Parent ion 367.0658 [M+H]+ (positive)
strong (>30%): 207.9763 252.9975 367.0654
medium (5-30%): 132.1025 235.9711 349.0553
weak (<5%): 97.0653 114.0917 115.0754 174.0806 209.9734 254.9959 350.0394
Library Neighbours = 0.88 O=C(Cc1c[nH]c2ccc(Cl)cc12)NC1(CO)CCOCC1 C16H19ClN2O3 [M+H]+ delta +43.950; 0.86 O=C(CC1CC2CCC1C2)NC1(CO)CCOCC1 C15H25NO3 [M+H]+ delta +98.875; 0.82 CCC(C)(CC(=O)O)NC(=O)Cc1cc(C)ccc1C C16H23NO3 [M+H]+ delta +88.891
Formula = C16H19BrN2O3
Fragments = 349.0553 C16H18BrN2O2+; 252.9975 C10H10BrN2O+; 235.9711 C10H7BrNO+; 207.9763 C9H7BrN+; 132.1025 C6H14NO2+
Smiles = O=C(Cc1c[nH]c2cc(Br)ccc12)NC1(CO)CCOCC1
Instrument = Bruker timsTOF Pro 2
Collision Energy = 20 eV
Ccs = 175.4
